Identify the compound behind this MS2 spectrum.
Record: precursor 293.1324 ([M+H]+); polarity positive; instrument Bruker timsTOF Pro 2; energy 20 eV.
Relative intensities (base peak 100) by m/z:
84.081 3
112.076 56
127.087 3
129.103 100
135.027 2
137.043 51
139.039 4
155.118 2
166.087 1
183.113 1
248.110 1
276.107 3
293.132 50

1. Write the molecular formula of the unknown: C15H20N2O2S
2. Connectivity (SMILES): CC(Sc1ccccc1)C(=O)N1CCC(C(N)=O)CC1
